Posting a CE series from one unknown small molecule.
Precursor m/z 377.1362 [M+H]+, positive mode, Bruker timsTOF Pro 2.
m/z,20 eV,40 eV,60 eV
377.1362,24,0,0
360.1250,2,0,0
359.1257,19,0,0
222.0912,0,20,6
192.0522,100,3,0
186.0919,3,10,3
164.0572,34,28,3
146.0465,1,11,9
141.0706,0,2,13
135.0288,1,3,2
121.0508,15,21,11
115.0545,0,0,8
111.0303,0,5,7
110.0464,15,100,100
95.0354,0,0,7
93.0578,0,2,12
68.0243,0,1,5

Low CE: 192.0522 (C7H6N5O2+) most intense. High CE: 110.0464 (C3H4N5+) most intense.
1. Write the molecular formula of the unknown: C19H16N6O3
2. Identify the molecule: N-(4-phenoxyphenyl)-3-[3-(4H-1,2,4-triazol-3-yl)-1,2,4-oxadiazol-5-yl]propanamide
3. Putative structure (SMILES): c1ccccc1Oc1ccc(NC(=O)CCc2nc(-c3nnc[nH]3)no2)cc1
